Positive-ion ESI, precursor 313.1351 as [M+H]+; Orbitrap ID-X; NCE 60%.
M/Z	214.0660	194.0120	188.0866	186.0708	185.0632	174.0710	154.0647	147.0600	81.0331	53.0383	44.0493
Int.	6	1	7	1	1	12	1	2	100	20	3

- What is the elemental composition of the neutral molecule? C18H17FN2O2
- What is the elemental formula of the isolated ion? C18H18FN2O2+
- Major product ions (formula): 214.0660 C13H9FNO+, 174.0710 C11H9FN+, 81.0331 C5H5O+, 53.0383 C4H5+, 44.0493 C2H6N+
- Structure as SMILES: CN(Cc1ccco1)C(=O)Cc1cccn1-c1ccc(F)cc1
- Molecule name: 2-[1-(4-FLUOROPHENYL)-1H-PYRROL-2-YL]-N-[(FURAN-2-YL)METHYL]-N-METHYLACETAMIDE
